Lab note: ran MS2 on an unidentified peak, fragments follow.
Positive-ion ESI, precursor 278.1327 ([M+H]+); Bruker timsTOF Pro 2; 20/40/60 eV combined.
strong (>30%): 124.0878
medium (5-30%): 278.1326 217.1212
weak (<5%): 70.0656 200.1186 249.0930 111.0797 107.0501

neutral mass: 277.1249
formula: C14H19N3OS
groups: thioether; benzene ring
smiles: CCSc1ccccc1OCc1nnc(CC)n1C
